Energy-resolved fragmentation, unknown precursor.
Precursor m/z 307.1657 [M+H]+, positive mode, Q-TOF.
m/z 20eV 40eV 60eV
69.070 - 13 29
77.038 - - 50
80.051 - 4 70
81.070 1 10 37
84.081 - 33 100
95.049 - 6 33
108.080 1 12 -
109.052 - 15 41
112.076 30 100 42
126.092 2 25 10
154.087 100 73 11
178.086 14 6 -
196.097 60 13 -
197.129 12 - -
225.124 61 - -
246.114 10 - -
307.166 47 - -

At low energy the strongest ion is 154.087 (C8H12NO2+), but at high energy 84.081 (C5H10N+) outgrows it.
- Give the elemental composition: C16H22N2O4
- Assigned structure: O=C1CCCCC(CC(=O)N2CCOC(c3ccco3)C2)N1
- Compound: 7-{2-[2-(furan-2-yl)morpholin-4-yl]-2-oxoethyl}azepan-2-one
